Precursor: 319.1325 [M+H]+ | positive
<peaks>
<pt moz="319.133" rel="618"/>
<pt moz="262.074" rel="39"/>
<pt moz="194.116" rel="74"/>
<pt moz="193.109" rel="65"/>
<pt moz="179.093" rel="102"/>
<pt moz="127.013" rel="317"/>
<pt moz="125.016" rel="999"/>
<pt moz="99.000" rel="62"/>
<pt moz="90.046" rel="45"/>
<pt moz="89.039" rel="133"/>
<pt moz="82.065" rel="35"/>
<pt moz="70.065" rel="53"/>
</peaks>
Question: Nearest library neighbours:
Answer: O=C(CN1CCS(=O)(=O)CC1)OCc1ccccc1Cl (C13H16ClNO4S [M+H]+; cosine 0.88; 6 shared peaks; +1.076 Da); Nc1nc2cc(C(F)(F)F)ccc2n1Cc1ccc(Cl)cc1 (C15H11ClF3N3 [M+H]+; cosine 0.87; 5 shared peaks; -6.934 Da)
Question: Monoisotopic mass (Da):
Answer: 318.1247
Question: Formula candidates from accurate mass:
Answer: C16H19ClN4O (+1.5 ppm), C11H16F6N4 (-8.5 ppm), C12H23N4O2PS (-8.5 ppm); 55 CHNOPSFCl formulas within 10 ppm
Question: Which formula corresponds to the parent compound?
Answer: C16H19ClN4O
Question: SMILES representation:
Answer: CN1CCN(c2cncc(OCc3cccc(Cl)c3)n2)CC1
Question: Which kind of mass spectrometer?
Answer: Bruker timsTOF Pro 2
Question: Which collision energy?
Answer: stepped 20/40/60 eV
Question: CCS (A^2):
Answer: 170.1
